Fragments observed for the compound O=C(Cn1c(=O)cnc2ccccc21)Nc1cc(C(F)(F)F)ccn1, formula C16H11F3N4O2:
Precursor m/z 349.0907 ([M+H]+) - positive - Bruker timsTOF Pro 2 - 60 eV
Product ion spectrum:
dominant (> 30 %)	131.0609 [C8H7N2+]
intermediate (5–30 %)	77.0389 [C6H5+], 104.0498, 146.0220 [C6H3F3N+], 163.0485 [C6H6F3N2+]
minor (≤ 5 %)	187.0506 [C10H7N2O2+]
